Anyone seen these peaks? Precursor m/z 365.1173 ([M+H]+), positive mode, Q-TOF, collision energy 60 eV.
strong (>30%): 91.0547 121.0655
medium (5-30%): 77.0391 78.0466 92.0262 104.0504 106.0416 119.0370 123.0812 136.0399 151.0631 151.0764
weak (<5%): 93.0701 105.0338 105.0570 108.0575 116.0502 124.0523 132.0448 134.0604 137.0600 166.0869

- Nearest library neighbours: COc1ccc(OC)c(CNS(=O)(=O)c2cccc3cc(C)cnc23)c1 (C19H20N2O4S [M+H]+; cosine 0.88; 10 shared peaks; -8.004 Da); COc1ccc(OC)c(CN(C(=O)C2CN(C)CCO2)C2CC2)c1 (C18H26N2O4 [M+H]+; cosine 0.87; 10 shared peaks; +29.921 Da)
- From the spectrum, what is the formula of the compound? C17H20N2O5S
- Annotated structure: COc1ccc(OC)c(CNC(=O)c2ccccc2NS(C)(=O)=O)c1
